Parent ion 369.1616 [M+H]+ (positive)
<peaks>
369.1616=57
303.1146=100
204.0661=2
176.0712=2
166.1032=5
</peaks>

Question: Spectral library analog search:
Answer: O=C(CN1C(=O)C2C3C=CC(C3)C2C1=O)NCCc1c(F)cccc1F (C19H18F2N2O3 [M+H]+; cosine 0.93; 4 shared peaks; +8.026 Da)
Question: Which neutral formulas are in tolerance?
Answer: C21H21FN2O3 (+1.9 ppm), C13H22F6N2O3 (+2.3 ppm), C12H26FN6O2PS (-4.4 ppm), C9H18F6N8O (+9.6 ppm); 83 CHNOPSFCl formulas within 10 ppm
Question: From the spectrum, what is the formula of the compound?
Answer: C21H21FN2O3
Question: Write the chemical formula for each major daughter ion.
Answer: 303.1146 C16H16FN2O3+; 166.1032 C10H13FN+
Question: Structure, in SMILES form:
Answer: CC1c2ccc(F)cc2CCN1C(=O)CN1C(=O)C2C3C=CC(C3)C2C1=O
Question: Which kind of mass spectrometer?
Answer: Bruker timsTOF Pro 2
Question: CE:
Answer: 20 eV
Question: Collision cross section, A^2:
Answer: 183.2
